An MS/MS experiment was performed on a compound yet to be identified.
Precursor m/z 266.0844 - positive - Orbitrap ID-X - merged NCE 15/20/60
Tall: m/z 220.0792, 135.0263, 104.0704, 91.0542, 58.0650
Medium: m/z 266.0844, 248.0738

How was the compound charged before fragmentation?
[M+H]+
Neutral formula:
C13H15NO3S
Q: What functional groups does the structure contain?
carboxylic acid, amide, thioether, benzene ring
Annotation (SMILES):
c1ccc2c(c1)C(C(=O)NC(C)(C)C(=O)O)CS2
